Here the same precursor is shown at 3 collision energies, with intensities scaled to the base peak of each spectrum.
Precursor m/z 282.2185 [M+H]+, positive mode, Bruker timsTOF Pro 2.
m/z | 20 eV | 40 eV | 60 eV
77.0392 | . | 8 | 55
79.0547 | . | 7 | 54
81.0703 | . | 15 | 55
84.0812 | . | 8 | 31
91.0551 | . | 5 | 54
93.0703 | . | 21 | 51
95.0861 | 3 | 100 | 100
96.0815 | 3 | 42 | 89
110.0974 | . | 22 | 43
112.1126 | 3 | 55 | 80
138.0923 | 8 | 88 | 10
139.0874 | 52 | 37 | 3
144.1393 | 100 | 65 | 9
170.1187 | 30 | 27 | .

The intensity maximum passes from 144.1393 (C8H18NO+) at low energy to 95.0861 (C7H11+) at high energy.
FORMULA: C15H27N3O2
SMILES: C12(CC(NC(=O)N3CCC(CCOC)CC3)C1)CC2N
